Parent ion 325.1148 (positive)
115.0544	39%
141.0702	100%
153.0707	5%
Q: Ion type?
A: [M+H]+
Q: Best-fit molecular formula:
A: C16H15F3N2O2
Q: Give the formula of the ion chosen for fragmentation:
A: C16H16F3N2O2+
Q: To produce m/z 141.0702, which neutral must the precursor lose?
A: C5H7F3N2O2
Q: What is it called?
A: 2-[2-(naphthalen-2-yl)acetamido]-N-(2,2,2-trifluoroethyl)acetamide
Q: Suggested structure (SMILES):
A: O=C(CNC(=O)Cc1ccc2ccccc2c1)NCC(F)(F)F
Q: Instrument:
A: Bruker timsTOF Pro 2
Q: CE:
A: 60 eV
Q: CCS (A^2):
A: 176.5
